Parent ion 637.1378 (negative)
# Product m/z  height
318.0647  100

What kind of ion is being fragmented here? [2M-H]-
What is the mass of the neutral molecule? 319.0724
Formula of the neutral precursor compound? C15H14ClN3O3
What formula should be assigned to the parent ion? C30H27Cl2N6O6-
What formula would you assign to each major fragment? 318.0647 C15H13ClN3O3-
MS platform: Bruker timsTOF Pro 2
CE: 20 eV
Collision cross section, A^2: 235.5
